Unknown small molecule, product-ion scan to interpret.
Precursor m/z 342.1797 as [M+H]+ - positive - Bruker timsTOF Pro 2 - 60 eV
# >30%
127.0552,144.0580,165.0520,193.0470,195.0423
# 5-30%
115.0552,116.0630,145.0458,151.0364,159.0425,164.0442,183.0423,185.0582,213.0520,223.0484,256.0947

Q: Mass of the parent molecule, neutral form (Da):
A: 341.1715
Q: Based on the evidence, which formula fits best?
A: C17H22F3N3O
Q: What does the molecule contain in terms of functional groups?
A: amide; secondary amine; tertiary amine; benzene ring; piperazine; trifluoromethyl
Q: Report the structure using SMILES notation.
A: O=C(NCCN1CCNCC1)C1CC1c1ccc(C(F)(F)F)cc1
